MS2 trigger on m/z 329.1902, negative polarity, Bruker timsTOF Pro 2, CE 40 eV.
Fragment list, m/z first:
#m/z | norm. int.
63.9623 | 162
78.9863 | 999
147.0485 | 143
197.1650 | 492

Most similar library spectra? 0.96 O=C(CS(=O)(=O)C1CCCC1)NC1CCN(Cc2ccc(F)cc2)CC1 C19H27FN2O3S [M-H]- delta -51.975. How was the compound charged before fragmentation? [M-H]-. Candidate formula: C16H30N2O3S. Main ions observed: 197.1650 C11H21N2O-; 147.0485 C6H11O2S-; 78.9863 CH3O2S-; 63.9623 O2S-. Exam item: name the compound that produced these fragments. N-[2-(cycloheptylamino)ethyl]-2-(cyclopentanesulfonyl)acetamide. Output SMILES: O=C(CS(=O)(=O)C1CCCC1)NCCNC1CCCCCC1.
